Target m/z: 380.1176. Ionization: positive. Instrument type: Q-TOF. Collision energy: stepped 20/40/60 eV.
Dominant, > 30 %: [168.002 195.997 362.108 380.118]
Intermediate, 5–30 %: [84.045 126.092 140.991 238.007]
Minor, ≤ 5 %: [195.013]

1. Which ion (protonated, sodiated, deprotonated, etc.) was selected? [M+H]+
2. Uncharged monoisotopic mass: 379.1099
3. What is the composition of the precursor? C18H20ClFN3O3+
4. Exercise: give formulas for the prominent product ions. 362.108 C18H18ClFN3O2+, 238.007 C11H6ClFNO2+, 195.997 C9H4ClFNO+, 168.002 C8H4ClFN+, 126.092 C7H12NO+
5. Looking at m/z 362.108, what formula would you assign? C18H18ClFN3O2+
6. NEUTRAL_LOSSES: H2O (water) to 362.108
7. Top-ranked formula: C18H19ClFN3O3
8. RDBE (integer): 10
9. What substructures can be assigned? amide; lactam; benzene ring; aryl fluoride; aryl chloride
10. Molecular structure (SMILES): n1oc(C)c(C(=O)NC2CCN(C(C)C)C2=O)c1-c1c(F)cccc1Cl
